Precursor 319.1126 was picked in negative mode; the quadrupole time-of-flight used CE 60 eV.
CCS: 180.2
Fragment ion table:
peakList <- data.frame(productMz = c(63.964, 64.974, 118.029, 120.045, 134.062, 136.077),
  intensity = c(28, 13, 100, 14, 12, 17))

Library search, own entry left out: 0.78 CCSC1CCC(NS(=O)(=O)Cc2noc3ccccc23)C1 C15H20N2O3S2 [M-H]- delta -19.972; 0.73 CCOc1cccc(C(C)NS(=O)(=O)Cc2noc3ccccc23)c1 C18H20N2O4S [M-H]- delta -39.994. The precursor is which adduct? [M-H]-. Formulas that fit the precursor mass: C16H20N2O3S (+1.3 ppm), C14H25O4PS (-3.9 ppm), C14H17FN6S (-6.5 ppm), C18H18F2O3 (-7.9 ppm); 53 CHNOPSFCl formulas within 10 ppm. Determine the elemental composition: C16H20N2O3S. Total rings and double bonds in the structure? 8. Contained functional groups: phenol, aniline nitrogen, sulfonamide, benzene ring. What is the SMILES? O=S(=O)(NCc1ccc(O)cc1)c1ccc(C)c(N(C)C)c1. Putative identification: 3-(dimethylamino)-N-[(4-hydroxyphenyl)methyl]-4-methylbenzene-1-sulfonamide.
